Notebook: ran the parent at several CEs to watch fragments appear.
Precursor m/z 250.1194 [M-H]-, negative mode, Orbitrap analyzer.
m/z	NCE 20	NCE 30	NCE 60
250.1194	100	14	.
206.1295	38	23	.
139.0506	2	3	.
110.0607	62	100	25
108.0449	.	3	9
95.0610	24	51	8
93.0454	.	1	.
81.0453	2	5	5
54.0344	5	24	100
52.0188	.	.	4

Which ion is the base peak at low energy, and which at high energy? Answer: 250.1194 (C12H16N3O3-) and 54.0344 (C3H4N-), respectively.
Question: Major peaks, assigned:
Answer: 206.1295 C11H16N3O-; 110.0607 C6H8NO-; 95.0610 C5H7N2-; 54.0344 C3H4N-
Question: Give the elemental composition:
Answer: C12H17N3O3
Question: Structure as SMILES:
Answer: Cc1cc(C(=O)N2CCCCC2C(=O)O)n(C)n1
